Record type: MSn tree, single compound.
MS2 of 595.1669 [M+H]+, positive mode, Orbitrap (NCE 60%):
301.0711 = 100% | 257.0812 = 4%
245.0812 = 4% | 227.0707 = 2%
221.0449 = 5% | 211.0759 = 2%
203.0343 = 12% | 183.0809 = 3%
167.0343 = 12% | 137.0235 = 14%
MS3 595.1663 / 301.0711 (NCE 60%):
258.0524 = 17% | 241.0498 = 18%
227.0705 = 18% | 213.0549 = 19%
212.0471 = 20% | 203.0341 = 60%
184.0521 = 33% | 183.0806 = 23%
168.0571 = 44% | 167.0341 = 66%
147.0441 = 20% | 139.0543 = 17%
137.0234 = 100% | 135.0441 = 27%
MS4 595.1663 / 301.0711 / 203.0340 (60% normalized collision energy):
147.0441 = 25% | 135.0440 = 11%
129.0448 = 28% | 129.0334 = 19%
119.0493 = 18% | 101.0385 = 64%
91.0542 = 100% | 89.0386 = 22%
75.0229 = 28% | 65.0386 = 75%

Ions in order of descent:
C27H31O15+, minus C11H18O9 gives C16H13O6+, minus C5H6O2 gives C11H7O4+
FORMULA	C27H30O15
CLASS	Phenylpropanoids and polyketides > Coumarins and derivatives > Coumarin glycosides
NP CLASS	Shikimates and Phenylpropanoids > Coumarins > Simple coumarins
SMILES	COc1cc(OC2OC(COC3OCC(O)(CO)C3O)C(O)C(O)C2O)c2c(-c3ccc(O)c(O)c3)cc(=O)oc2c1
MAIN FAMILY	Rubiaceae
